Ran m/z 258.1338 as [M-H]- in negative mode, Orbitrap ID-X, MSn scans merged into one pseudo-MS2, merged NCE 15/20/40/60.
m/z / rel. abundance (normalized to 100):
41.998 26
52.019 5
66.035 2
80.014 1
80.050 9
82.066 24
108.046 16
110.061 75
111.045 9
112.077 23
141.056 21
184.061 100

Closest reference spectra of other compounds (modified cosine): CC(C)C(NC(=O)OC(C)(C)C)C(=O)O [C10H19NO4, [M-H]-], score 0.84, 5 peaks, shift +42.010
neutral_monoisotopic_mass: 259.1420
Formula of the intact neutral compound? C12H21NO5
Assign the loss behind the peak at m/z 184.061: C4H10O
Can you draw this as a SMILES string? CC(C)(C)OC(=O)NC(C(=O)O)C1CCOCC1
